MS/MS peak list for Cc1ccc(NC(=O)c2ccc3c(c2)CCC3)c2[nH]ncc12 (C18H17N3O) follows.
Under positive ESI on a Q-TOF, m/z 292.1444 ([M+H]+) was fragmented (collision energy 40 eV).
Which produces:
Moderate (5-30%) at m/z 247.1242 / 177.0554 / 131.0610 / 117.0704 / 115.0546 / 104.0497.
Intense (30-100%) at m/z 274.1346 / 145.0655.
CCS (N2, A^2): 172.7
